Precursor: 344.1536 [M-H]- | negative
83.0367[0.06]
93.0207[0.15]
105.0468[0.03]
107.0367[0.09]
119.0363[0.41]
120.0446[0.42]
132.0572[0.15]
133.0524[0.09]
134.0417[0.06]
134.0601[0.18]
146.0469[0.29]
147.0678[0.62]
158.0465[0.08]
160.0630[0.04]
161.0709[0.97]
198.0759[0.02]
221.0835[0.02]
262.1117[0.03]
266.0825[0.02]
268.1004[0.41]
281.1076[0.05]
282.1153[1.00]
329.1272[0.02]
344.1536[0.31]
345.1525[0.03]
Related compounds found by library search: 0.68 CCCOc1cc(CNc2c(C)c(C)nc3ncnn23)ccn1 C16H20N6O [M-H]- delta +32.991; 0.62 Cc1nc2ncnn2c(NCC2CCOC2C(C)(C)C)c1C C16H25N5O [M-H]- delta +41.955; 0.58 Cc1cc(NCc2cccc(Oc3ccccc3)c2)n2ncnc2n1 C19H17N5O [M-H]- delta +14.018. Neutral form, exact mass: 345.1601. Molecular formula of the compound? C17H20FN5O2. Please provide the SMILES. Cc1nc2ncnn2c(NCc2ccc(COCCO)c(F)c2)c1C. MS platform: Bruker timsTOF Pro 2. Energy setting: 40 eV. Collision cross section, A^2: 189.1.
